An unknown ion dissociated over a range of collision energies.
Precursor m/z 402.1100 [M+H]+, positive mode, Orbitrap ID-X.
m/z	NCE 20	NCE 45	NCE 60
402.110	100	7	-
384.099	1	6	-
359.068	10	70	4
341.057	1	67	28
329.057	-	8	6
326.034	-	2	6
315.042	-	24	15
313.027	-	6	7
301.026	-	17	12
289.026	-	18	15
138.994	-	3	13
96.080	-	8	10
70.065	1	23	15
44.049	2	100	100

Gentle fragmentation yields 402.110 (C21H21ClNO5+) as the main ion, while stronger fragmentation makes 44.049 (C2H6N+) the main ion.
Question: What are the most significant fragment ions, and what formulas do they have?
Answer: 359.068 C19H16ClO5+, 341.057 C19H14ClO4+, 315.042 C17H12ClO4+, 301.026 C16H10ClO4+, 289.026 C15H10ClO4+, 96.080 C6H10N+, 70.065 C4H8N+, 44.049 C2H6N+
Question: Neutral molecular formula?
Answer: C21H20ClNO5
Question: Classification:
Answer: Phenylpropanoids and polyketides > Flavonoids > Flavones
Question: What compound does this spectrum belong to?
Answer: riviciclib
Question: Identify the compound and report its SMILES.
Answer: c12oc(-c3ccccc3Cl)cc(=O)c1c(O)cc(O)c2C1CCN(C)C1CO
